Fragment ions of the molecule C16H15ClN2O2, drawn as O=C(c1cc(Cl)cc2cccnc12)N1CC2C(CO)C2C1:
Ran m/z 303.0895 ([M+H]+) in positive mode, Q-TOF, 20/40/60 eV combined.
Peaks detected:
<pre>
- 126.035/7 C9H4N+
- 127.042/17 C9H5N+
- 154.041/2
- 162.011/53 C9H5ClN+
- 189.022/3 C10H6ClN2+
- 190.007/100 C10H5ClNO+
- 207.033/6 C10H8ClN2O+
- 208.017/3
- 219.033/4 C11H8ClN2O+
- 303.090/48 C16H16ClN2O2+
</pre>
